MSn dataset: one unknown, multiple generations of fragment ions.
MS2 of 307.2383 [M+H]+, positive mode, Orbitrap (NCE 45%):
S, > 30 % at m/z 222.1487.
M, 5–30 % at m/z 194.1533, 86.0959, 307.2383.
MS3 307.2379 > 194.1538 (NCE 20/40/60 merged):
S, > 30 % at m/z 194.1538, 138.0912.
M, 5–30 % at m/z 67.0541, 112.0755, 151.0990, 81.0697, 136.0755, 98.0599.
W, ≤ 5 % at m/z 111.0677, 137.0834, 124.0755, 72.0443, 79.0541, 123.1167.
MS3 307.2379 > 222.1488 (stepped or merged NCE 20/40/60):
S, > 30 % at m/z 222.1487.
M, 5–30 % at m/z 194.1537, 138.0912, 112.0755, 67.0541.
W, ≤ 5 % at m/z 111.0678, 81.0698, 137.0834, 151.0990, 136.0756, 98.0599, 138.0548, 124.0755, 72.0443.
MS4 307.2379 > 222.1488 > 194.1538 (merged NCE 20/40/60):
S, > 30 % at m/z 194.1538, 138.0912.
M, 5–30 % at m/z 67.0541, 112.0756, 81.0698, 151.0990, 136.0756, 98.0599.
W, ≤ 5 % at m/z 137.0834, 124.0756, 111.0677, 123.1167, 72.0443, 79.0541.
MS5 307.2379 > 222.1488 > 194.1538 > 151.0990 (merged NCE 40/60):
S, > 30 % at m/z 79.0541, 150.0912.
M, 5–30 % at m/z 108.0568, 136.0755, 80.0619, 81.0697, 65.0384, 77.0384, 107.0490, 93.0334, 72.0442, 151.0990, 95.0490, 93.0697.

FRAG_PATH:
C18H31N2O2+ -(C6H11NO)-> C12H20NO+
C18H31N2O2+ -(C5H11N)-> C13H20NO2+ -(CO)-> C12H20NO+ -(C3H7)-> C9H13NO+
FORMULA	C18H30N2O2
SMILES	C(CN1CCCCC1)NC(=O)C12CCC(C)(C(=O)C1)C2(C)C
